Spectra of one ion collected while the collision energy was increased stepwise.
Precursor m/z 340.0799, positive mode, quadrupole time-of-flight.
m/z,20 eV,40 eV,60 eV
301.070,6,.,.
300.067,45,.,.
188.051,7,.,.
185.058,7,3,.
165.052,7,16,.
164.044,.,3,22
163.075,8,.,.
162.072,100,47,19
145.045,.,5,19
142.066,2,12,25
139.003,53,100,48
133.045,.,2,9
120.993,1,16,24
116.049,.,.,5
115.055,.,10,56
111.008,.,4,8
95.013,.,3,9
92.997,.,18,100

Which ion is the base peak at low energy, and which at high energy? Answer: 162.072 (C10H9FN+) and 92.997 (C5HO2+), respectively.
State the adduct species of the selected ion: [M+H]+
Fragment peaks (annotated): 300.067 C16H11FNO4+; 165.052 C10H7F2+; 164.044 C10H6F2+; 162.072 C10H9FN+; 145.045 C10H6F+; 139.003 C6H3O4+; 120.993 C6HO3+; 115.055 C9H7+
Provide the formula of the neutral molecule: C16H12F3NO4
Write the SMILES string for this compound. O=C(O)c1coc(C(=O)NC2CC2c2ccccc2C(F)(F)F)c1
What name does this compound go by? 5-({2-[2-(trifluoromethyl)phenyl]cyclopropyl}carbamoyl)furan-3-carboxylic acid
